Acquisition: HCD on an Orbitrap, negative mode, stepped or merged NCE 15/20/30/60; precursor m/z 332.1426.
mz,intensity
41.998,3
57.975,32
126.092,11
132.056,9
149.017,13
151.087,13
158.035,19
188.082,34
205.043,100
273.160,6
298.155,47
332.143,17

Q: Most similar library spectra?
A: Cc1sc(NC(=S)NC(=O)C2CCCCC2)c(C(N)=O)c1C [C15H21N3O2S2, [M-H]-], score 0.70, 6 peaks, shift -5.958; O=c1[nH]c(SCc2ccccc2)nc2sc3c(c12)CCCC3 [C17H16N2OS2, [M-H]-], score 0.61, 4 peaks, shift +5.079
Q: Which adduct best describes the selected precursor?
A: [M-H]-
Q: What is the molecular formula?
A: C17H23N3O2S
Q: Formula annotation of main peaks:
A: 205.043 C10H9N2OS-; 151.087 C8H11N2O-; 149.017 C7H5N2S-; 126.092 C7H12NO-; 57.975 CNS-
Q: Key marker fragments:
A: 41.998 = cyanate
Q: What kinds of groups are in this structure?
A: amide; aniline nitrogen; benzene ring
Q: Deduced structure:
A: CCC(=O)Nc1cccc(NC(=S)NC(=O)C2CCCCC2)c1
